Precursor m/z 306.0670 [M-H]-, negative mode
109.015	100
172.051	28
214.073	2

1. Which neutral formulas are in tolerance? C20H9N3O (-0.9 ppm), C12H13N5O3S (+1.2 ppm), C10H15F2N5S2 (+1.9 ppm), C11H17NO7S (+5.5 ppm), C13H14N3O4P (+6.8 ppm); 60 CHNOPSFCl formulas within 10 ppm
2. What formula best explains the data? C12H13N5O3S
3. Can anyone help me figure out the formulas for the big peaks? 172.051 C9H6N3O-; 109.015 C3HN4O-
4. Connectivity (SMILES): O=S1(=O)CCCN1c1cccc(C(=O)Nc2nnc[nH]2)c1
5. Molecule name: 3-(1,1-dioxo-1lambda6,2-thiazolidin-2-yl)-N-(4H-1,2,4-triazol-3-yl)benzamide
6. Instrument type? Bruker timsTOF Pro 2
7. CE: 60 eV
8. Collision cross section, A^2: 171.8
